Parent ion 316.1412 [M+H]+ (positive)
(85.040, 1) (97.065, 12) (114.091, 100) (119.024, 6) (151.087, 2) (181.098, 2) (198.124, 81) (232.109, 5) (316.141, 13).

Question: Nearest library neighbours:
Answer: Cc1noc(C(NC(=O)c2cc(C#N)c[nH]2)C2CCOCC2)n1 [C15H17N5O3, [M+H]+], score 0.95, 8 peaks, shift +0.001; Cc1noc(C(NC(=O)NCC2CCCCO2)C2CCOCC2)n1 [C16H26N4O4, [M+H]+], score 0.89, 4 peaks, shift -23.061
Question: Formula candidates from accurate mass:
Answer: C15H17N5O3 (+2.5 ppm), C11H22FNO8 (+3.1 ppm), C10H18ClN9O (+5.2 ppm), C10H23F2N5S2 (-7.5 ppm), C12H21N5O3S (-8.2 ppm); 36 CHNOPSFCl formulas within 10 ppm
Question: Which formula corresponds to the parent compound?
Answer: C15H17N5O3
Question: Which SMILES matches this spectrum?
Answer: Cc1noc(C(NC(=O)c2ccc(C#N)[nH]2)C2CCOCC2)n1
Question: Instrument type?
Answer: Bruker timsTOF Pro 2
Question: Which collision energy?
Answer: 20 eV
Question: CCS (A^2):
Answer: 176.8
